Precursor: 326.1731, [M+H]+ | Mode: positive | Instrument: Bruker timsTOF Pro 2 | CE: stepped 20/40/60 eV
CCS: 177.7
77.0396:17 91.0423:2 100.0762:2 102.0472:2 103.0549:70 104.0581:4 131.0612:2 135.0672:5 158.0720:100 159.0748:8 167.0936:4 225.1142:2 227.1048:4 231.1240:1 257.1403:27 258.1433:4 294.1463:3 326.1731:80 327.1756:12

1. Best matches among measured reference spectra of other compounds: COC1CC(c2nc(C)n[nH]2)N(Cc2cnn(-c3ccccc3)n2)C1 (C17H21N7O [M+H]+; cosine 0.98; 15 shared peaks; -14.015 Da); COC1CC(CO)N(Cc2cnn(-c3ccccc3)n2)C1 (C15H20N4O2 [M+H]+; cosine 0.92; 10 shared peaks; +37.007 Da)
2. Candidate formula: C16H19N7O
3. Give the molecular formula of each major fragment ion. 257.1403 C14H17N4O+, 167.0936 C7H11N4O+, 158.0720 C9H8N3+, 135.0672 C6H7N4+, 77.0396 C6H5+
4. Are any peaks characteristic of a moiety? 77.0396 = phenyl
5. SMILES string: COC1CC(c2ncn[nH]2)N(Cc2cnn(-c3ccccc3)n2)C1
6. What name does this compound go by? 4-{[(2S,4R)-4-methoxy-2-(1H-1,2,4-triazol-5-yl)pyrrolidin-1-yl]methyl}-2-phenyl-2H-1,2,3-triazole
